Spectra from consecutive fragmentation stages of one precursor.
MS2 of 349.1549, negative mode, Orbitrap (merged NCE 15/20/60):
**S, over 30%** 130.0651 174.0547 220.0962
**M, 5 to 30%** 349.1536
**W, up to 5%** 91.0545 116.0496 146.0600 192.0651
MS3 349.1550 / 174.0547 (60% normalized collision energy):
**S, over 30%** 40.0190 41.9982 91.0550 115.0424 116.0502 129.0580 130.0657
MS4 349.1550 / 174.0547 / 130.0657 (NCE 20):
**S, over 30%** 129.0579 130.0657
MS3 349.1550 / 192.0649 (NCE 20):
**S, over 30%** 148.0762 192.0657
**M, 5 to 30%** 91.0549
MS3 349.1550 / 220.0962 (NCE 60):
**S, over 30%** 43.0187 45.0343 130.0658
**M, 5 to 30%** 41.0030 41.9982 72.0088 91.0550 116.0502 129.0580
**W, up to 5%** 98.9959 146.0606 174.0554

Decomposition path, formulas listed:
C21H21N2O3-, minus C9H7N gives C12H14NO3-
- In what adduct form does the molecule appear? [M-H]-
- Proposed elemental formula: C21H22N2O3
- Predicted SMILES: CCOC(=O)C(Cc1c[nH]c2ccccc12)NC(=O)c1ccc(C)cc1
